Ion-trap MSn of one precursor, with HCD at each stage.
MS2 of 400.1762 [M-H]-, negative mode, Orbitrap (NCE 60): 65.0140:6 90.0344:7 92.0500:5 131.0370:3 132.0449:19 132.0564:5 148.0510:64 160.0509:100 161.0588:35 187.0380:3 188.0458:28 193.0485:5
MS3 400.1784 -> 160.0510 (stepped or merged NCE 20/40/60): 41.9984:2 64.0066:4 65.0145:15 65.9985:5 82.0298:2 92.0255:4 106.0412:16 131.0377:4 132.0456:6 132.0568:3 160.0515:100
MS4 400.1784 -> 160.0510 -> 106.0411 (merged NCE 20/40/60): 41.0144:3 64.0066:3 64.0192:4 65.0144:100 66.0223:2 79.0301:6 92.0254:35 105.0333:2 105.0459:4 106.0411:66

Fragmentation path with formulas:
C23H22N5O2- -(C15H16N2O)-> C8H6N3O- -(C3H2O)-> C5H4N3-
Question: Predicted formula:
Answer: C23H23N5O2
Question: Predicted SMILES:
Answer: Cc1nc2cc[nH]n2c(=O)c1CC(=O)N(Cc1ccccc1)C(C)c1ccccn1
